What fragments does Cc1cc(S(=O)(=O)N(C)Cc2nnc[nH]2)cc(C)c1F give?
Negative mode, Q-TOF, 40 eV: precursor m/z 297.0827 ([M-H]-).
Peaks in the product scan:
msms = {216.050: 100, 152.088: 26, 93.997: 14, 187.024: 8, 123.061: 8, 150.072: 4, 64.971: 3}
CCS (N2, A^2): 162.0
